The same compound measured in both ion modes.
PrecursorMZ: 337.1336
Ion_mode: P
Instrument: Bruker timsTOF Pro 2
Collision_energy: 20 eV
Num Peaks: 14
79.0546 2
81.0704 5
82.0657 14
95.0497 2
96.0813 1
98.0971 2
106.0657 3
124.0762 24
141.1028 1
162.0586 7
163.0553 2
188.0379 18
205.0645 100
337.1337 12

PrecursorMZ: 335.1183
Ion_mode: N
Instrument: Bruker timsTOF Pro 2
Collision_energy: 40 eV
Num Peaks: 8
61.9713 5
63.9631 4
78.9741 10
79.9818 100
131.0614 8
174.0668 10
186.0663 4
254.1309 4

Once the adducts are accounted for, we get 336.1263 from 337.1336 as [M+H]+, 336.1256 from 335.1183 as [M-H]-.
1. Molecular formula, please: C15H20N4O3S
2. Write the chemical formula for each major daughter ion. from the [M-H]- precursor, 174.0668 C9H8N3O-, 131.0614 C8H7N2-, 79.9818 H2NO2S-, 78.9741 HNO2S-, 61.9713 NOS-
3. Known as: {1-[3-(4-methylphenyl)-1,2,4-oxadiazol-5-yl]piperidin-4-yl}methanesulfonamide
4. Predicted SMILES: Cc1ccc(-c2noc(N3CCC(CS(N)(=O)=O)CC3)n2)cc1
